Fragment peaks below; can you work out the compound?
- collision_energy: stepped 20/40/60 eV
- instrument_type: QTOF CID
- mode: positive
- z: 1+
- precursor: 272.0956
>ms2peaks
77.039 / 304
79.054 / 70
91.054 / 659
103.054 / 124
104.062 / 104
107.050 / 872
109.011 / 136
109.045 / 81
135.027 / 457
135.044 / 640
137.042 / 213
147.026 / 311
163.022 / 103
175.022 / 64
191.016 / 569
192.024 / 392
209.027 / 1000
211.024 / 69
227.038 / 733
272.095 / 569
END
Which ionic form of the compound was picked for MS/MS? [M+H]+. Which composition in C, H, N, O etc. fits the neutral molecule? C12H17NO4S. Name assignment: 3-(dimethylsulfamoyl)-4-(propan-2-yl)benzoic acid. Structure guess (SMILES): CC(C)c1ccc(C(=O)O)cc1S(=O)(=O)N(C)C.
